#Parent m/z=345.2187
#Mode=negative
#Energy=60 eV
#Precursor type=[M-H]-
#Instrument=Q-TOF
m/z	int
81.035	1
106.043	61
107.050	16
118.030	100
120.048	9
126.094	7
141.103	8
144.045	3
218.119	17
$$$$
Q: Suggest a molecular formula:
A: C20H30N2O3
Q: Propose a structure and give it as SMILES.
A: c1c(O)cccc1CN(CC(=O)NC1CCCC1)C1CCC(O)CC1
